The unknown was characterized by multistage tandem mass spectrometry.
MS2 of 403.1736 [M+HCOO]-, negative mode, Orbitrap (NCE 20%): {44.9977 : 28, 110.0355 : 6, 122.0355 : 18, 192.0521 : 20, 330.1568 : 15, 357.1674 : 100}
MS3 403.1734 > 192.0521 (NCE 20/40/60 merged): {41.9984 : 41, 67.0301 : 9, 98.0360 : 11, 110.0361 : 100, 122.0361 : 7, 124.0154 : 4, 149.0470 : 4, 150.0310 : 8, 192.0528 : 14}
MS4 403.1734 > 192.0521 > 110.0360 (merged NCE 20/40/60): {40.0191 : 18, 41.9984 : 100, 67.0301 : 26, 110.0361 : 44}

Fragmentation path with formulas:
C18H23N6O5- -(C11H17NO3)-> C7H6N5O2-
FORMULA	C17H22N6O3
NAME	N-(1-cyclohexyl-5-oxopyrrolidin-3-yl)-2-{4-oxo-4H,5H-pyrazolo[1,5-d][1,2,4]triazin-5-yl}acetamide
SMILES	O=C(Cn1ncn2nccc2c1=O)NC1CC(=O)N(C2CCCCC2)C1
